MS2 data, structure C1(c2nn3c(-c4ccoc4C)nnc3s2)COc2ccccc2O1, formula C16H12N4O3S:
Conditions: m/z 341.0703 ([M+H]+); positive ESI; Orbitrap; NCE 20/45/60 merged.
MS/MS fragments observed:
{"x": [43.0177, 70.9946, 107.0488, 108.0440, 135.0438, 233.0491, 311.0597, 341.0699],
 "intensity": [6, 37, 8, 30, 29, 65, 19, 100],
 "label": ["C2H3O+", "", "C7H7O+", "", "C8H7O2+", "C10H9N4OS+", "C15H11N4O2S+", "C16H13N4O3S+"]}
